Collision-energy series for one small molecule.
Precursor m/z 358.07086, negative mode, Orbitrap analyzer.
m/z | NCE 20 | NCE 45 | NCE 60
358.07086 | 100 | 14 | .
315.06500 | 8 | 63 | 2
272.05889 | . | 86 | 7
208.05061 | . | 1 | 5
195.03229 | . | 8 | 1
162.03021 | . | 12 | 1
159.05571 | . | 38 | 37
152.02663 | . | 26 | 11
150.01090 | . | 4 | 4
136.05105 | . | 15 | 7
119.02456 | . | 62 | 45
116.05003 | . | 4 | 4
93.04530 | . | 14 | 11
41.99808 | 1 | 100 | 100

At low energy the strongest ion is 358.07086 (C16H13ClN5O3-), but at high energy 41.99808 (CNO-) outgrows it.
{"adduct": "[M-H]-", "fragments": "315.06500 C15H12ClN4O2-; 272.05889 C14H11ClN3O-; 162.03021 C7H4N3O2-; 159.05571 C9H7N2O-; 152.02663 C8H7ClN-; 136.05105 C6H6N3O-; 119.02456 C6H3N2O-; 93.04530 C5H5N2-", "formula": "C16H14ClN5O3", "smiles": "C(N)(=O)c1ccc(NC(=O)c2ccc(Cl)c(N3CCNC3=O)c2)cn1"}
